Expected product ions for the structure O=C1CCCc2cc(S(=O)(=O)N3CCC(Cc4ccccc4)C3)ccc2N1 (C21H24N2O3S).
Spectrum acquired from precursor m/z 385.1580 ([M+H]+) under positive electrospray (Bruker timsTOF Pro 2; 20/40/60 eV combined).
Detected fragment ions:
385.1590 [100] C21H25N2O3S+ / 143.0754 [17] / 224.0381 [16] C10H10NO3S+ / 160.0766 [12] C10H10NO+ / 160.1128 [9] C11H14N+ / 162.1284 [9] C11H16N+ / 161.0837 [9] C10H11NO+ / 132.0816 [8] C9H10N+ / 118.0660 [8] C8H8N+ / 115.0551 [7] C9H7+ / 176.0712 [6] / 142.0657 [6] C10H8N+ / 148.0766 [5] C9H10NO+ / 117.0580 [5] C8H7N+ / 91.0551 [5] C7H7+ / 133.0658 [4] / 367.1481 [3] C21H23N2O2S+ / 130.0659 [3] C9H8N+
